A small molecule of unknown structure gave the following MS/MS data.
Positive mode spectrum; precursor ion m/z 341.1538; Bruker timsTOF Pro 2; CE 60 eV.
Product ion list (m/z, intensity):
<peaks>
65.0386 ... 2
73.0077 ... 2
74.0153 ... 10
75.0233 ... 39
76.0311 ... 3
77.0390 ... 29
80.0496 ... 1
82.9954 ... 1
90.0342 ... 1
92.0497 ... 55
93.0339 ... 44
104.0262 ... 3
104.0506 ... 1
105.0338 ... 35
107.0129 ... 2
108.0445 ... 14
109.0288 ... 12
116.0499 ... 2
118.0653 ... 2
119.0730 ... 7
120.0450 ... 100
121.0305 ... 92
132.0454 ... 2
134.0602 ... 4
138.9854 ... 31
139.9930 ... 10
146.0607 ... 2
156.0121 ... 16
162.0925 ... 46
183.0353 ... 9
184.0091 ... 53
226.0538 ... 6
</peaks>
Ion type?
[M+H]+
What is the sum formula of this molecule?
C16H24N2O4S
Can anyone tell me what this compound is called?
4-(3-hydroxy-4-methylpiperidine-1-carbonyl)-N-(propan-2-yl)benzene-1-sulfonamide
Translate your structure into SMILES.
CC(C)NS(=O)(=O)c1ccc(C(=O)N2CCC(C)C(O)C2)cc1
